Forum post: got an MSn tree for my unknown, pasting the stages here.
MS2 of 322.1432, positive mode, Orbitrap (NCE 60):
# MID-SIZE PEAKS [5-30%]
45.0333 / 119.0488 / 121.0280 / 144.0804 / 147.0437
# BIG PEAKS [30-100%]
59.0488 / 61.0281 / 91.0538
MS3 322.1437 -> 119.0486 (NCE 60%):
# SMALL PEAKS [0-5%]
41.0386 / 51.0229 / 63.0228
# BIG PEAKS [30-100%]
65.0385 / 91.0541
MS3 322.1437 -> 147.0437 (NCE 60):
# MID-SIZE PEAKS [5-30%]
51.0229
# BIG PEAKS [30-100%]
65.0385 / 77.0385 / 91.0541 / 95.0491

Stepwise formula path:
C20H20NO3+ -(C12H13NO2)-> C8H7O+
C20H20NO3+ -(C11H13NO)-> C9H7O2+
Which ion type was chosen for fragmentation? [M+H]+. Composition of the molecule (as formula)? C20H19NO3. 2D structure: COCCOc1ccccc1C(=O)Nc1cccc2ccccc12. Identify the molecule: 2-(2-methoxyethoxy)-N-(1-naphthyl)benzamide.
